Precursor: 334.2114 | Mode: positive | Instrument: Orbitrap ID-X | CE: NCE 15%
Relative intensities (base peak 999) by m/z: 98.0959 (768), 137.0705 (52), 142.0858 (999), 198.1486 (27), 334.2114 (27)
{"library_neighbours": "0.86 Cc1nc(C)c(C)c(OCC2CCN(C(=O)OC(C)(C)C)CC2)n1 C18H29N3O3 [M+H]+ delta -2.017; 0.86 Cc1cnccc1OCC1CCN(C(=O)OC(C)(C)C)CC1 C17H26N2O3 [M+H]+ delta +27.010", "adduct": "[M+H]+", "candidate_formulas": "C11H24FN9O2 (+1.3 ppm), C18H27N3O3 (-3.4 ppm), C14H23N9O (+4.7 ppm); 9 CHNOPSFCl formulas within 5 ppm", "formula": "C18H27N3O3", "fragments": "142.0858 C7H12NO2+; 137.0705 C7H9N2O+; 98.0959 C6H12N+", "smiles": "c1(OCC2CCN(C(=O)OC(C)(C)C)CC2)cc2c(nn1)CCC2"}
